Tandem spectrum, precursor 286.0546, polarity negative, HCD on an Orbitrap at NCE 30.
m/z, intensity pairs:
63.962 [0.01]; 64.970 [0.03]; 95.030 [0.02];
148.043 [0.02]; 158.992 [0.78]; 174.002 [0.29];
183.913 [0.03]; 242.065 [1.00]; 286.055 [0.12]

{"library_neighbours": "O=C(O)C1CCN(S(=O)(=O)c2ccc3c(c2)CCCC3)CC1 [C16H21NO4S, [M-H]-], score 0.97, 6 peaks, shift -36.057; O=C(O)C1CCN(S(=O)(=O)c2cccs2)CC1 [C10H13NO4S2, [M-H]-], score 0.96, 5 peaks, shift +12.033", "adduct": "[M-H]-", "neutral_mass": "287.0628", "formula": "C12H14FNO4S", "fragments": "242.065 C11H13FNO2S-", "neutral_losses": "CO2 (carbon dioxide) to 242.065", "smiles": "O=C(O)C1CCN(S(=O)(=O)c2ccc(F)cc2)CC1"}
